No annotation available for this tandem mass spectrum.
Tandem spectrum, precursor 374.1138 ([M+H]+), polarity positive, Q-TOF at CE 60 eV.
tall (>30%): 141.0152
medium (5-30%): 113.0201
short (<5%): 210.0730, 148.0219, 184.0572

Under [M+H]+, neutral M equals 374.1138 - 1.0073 = 373.1065 Da.
formula_candidates=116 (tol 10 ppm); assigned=C19H17F2N3OS; error=+1.3 ppm; rdbe=12
Fragments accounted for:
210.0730 C11H10F2NO+, loss of C8H8N2S
148.0219 C8H6NS+, loss of C11H12F2N2O
141.0152 C7H3F2O+, loss of C12H15N3S
113.0201 C6H3F2+, loss of C13H15N3OS
In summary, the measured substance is O=C(c1ccc(F)cc1F)N1CCN(Cc2nc3ccccc3s2)CC1, of composition C19H17F2N3OS.
